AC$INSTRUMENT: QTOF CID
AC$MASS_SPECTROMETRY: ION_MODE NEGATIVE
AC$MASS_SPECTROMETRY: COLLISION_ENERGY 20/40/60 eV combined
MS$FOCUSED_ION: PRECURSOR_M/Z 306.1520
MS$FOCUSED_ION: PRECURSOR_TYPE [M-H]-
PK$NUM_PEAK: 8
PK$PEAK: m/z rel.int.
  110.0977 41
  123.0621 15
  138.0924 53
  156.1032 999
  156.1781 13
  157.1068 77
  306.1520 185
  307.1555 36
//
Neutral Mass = 307.1584
Formula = C17H22FNO3
Fragments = 156.1032 C8H14NO2-; 138.0924 C8H12NO-; 110.0977 C7H12N-
Rdbe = 7
Smiles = OC(=O)CCC1CCCCN1C(=O)C(C)c1cccc(F)c1
Name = 3-{1-[2-(3-fluorophenyl)propanoyl]piperidin-2-yl}propanoic acid
